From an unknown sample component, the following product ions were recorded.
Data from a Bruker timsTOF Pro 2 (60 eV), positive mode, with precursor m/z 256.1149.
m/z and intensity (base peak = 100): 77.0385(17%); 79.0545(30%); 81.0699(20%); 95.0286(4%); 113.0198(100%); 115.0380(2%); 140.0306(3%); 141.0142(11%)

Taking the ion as [M+H]+, the neutral mass is 256.1149 - 1.0073 = 255.1076 Da.
At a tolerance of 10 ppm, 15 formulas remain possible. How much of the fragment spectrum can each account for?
C8H13N7O3 -1.4 ppm, 98%
C13H15F2NO2 +2.1 ppm, 99%
C9H22NO3PS +7.1 ppm, 73%
Anyone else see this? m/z 95.0286 fits C6H4F+ from C13H15F2NO2 but nothing from C8H13N7O3.
Given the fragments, C13H15F2NO2 is the most plausible formula (+2.1 ppm; RDBE 6).
Explained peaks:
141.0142 C7H3F2O+, loss of C6H13NO
113.0198 C6H3F2+, loss of C7H13NO2
81.0699 C6H9+, loss of C7H7F2NO2
79.0545 C6H7+, loss of C7H9F2NO2
77.0385 C6H5+, loss of C7H11F2NO2; phenyl
Structural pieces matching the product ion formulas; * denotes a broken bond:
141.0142 *C(=O)c1cc(F)cc(F)c1
113.0198 *c1cc(F)cc(F)c1
81.0699 *C1CCC(*)CC1
79.0545 *C1CCC(*)CC1
Name: 3,5-difluoro-N-(4-hydroxycyclohexyl)benzamide; Formula: C13H15F2NO2; SMILES: O=C(NC1CCC(O)CC1)c1cc(F)cc(F)c1
